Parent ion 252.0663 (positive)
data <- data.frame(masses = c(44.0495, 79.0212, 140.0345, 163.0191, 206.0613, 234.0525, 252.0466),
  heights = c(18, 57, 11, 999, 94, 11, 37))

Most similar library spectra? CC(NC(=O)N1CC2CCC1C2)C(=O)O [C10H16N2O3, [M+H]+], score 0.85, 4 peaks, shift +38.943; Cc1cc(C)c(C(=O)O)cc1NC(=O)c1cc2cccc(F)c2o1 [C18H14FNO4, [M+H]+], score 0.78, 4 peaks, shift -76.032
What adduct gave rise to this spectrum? [M+H]+
Identify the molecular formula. C12H10FNO4
MS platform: Orbitrap ID-X
Collision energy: NCE 30
